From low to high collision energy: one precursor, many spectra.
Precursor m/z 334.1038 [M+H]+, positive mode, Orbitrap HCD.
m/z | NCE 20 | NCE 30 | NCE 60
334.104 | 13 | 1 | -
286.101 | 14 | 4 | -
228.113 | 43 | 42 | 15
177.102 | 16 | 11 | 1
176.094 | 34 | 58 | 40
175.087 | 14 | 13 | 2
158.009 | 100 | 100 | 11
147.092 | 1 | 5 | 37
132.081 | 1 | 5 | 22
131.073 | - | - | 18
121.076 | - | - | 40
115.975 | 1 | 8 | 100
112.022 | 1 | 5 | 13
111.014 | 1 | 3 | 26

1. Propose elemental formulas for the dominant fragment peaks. 286.101 C15H16N3OS+; 177.102 C10H13N2O+; 176.094 C10H12N2O+; 175.087 C10H11N2O+; 158.009 C6H8NS2+; 147.092 C9H11N2+; 132.081 C9H10N+; 131.073 C9H9N+
2. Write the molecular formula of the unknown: C16H19N3OS2
3. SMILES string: n1cc(CSC)sc1CNc1ccc2c(c1)CCCC(=O)N2
